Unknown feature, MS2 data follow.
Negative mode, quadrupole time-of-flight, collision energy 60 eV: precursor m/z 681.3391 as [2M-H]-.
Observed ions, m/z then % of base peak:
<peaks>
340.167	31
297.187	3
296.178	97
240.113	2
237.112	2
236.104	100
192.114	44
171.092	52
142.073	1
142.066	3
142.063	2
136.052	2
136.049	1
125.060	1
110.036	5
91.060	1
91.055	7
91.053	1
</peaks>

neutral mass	341.1739
formula	C19H23N3O3
groups	carboxylic acid; amide; benzene ring; piperidine; pyrazole
smiles	CC1CCC(C(=O)O)CN1C(=O)c1ccn(CCc2ccccc2)n1
